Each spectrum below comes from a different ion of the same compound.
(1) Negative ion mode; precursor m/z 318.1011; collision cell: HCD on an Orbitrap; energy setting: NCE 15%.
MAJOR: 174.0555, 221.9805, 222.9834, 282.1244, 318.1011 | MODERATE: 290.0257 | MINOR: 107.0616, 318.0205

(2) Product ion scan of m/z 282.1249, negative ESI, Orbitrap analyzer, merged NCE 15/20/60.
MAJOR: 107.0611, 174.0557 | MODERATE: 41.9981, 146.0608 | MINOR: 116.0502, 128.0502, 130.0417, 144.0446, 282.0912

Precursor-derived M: 283.1317 from 318.1011 as [M+Cl]-, 283.1322 from 282.1249 as [M-H]-.
{"formula": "C16H17N3O2", "fragments": "from the [M+Cl]- precursor, 282.1244 C16H16N3O2-; 174.0555 C10H8NO2-", "smiles": "Cc1cnccc1NC(=O)NC1c2ccccc2CC1O"}
